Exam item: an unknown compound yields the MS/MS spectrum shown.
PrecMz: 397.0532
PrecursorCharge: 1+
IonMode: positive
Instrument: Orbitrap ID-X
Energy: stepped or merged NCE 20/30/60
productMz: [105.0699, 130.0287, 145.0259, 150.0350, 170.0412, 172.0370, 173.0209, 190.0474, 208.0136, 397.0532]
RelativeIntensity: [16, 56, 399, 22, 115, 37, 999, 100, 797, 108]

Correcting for [M+H]+, the parent compound comes out at 397.0532 - 1.0073 = 396.0459 Da.
118 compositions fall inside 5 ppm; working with C16H11ClF6N2O (-1.2 ppm; RDBE 9).
Identify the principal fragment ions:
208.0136 C8H6ClF3N+, loss of C8H6F3NO
190.0474 C8H7F3NO+, loss of C8H5ClF3N
173.0209 C8H4F3O+, loss of C8H8ClF3N2
170.0412 C8H6F2NO+, loss of C8H6ClF4N
145.0259 C7H4F3+, loss of C9H8ClF3N2O
130.0287 C8H4NO+, loss of C8H8ClF6N
The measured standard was Fluopyram (C16H11ClF6N2O), SMILES O=C(NCCc1ncc(C(F)(F)F)cc1Cl)c1ccccc1C(F)(F)F.
Q: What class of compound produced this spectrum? Benzene and substituted derivatives / Trifluoromethylbenzenes
